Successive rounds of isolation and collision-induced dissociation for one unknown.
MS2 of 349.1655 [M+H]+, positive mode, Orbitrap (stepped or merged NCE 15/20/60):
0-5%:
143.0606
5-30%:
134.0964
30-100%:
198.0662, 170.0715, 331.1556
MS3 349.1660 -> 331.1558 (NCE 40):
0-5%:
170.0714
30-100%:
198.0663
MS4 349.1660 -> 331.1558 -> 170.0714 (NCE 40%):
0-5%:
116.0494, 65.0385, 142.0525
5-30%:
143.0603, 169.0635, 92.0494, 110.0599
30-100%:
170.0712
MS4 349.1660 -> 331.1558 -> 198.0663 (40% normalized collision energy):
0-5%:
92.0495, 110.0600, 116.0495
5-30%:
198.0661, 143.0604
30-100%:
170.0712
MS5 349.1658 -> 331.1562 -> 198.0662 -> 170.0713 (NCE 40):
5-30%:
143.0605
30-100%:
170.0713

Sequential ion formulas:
C20H21N4O2+ -(H2O)-> C20H19N4O+ -(C10H11NO)-> C10H8N3+
C20H21N4O2+ -(H2O)-> C20H19N4O+ -(C9H11N)-> C11H8N3O+ -(CO)-> C10H8N3+
Which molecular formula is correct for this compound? C20H20N4O2
Annotated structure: c1(Nc2ncccn2)ccc(C(=O)NC(C)C(O)c2ccccc2)cc1
